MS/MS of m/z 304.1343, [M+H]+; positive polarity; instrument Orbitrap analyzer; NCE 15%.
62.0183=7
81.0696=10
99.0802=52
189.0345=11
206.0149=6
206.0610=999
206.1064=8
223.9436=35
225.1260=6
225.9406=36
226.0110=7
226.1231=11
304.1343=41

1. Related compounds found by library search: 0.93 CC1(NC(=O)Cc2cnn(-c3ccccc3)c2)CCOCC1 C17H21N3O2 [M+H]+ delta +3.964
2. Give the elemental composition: C17H18FNO3
3. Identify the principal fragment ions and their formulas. 206.0610 C11H9FNO2+, 99.0802 C6H11O+
4. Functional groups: amide; benzene ring; furan; aryl fluoride
5. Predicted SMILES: CC1(NC(=O)c2ccc(-c3ccc(F)cc3)o2)CCOCC1
